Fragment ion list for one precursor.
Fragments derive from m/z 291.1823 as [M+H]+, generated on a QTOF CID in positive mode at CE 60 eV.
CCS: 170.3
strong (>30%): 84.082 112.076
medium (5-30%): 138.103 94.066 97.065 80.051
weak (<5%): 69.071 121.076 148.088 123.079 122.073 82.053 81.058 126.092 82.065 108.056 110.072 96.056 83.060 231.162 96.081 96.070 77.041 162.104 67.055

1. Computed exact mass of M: 290.1743
2. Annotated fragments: 138.103 C7H12N3+, 112.076 C6H10NO+, 97.065 C6H9O+, 94.066 C6H8N+, 84.082 C5H10N+
3. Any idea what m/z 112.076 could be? C6H10NO+
4. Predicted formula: C15H22N4O2
5. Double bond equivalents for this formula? 7
6. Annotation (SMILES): CC(=O)N1CCCC(C(=O)Nc2cc(C3CC3)n(C)n2)C1
